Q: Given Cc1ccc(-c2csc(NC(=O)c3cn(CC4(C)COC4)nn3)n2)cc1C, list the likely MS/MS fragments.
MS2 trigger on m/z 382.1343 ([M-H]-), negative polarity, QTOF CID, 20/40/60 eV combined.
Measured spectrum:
# STRONG (30-100%)
203.0651 [C11H11N2S-]
# MEDIUM (5-30%)
188.0538 [C11H10NS-]; 201.0488 [C11H9N2S-]; 202.0567 [C11H10N2S-]; 227.0647; 296.1223; 354.1270; 382.1329 [C19H20N5O2S-]
# WEAK (0-5%)
161.0427; 210.1031
